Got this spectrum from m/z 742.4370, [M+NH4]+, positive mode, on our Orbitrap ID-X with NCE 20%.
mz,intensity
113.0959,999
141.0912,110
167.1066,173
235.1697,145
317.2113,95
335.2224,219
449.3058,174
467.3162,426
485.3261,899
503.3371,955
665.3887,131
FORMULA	C38H60O13
SMILES	CC(=O)OC(C)(C)CCC(=O)C(C)(O)C1C(O)CC2(C)C3CC=C4C(CC(O)C(OC5OC(CO)C(O)C(O)C5O)C4(C)C)C3(C)C(=O)CC12C
